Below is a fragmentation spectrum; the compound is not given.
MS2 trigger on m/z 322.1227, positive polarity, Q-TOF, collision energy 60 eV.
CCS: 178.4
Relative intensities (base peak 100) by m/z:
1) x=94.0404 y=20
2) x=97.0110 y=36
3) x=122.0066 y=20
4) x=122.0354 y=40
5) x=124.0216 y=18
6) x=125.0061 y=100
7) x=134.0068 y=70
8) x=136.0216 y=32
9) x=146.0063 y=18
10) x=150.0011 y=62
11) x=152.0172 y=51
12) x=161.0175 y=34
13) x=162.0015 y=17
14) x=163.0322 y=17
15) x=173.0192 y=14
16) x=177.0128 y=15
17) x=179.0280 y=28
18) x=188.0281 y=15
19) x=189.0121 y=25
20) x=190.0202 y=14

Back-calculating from [M+H]+, 322.1227 - 1.0073 yields a neutral mass of 321.1154 Da.
Considering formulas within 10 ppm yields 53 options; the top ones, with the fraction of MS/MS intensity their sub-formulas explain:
C9H18F3N3O6 +2.0 ppm, 55%
C15H19N3O3S +2.2 ppm, 98%
C9H20N7O2PS +5.4 ppm, 81%
C13H16FN7S -5.5 ppm, 66%
C12H17F2N3O5 +5.6 ppm, 71%
Taking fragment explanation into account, C15H19N3O3S ranks highest (+2.2 ppm; RDBE 8).
Interpretation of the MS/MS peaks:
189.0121 C9H5N2OS+, loss of C6H15NO2
152.0172 C7H6NOS+, loss of C8H14N2O2
150.0011 C7H4NOS+, loss of C8H16N2O2
125.0061 C6H5OS+, loss of C9H15N3O2
124.0216 C6H6NS+, loss of C9H14N2O3
122.0354 C5H4N3O+, loss of C10H16O2S
122.0066 C6H4NS+, loss of C9H16N2O3
97.0110 C5H5S+, loss of C10H15N3O3
94.0404 C4H4N3+, loss of C11H16O3S
Substructures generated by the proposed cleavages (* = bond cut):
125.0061 *c1sccc1COC
122.0354 *Cn1cc(NC(*)=O)cn1
97.0110 *Cc1ccsc1*
94.0404 *Cn1cc(N*)cn1
Formula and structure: C15H19N3O3S; C(OC)c1ccsc1C(=O)Nc1cnn(CC2CCCO2)c1
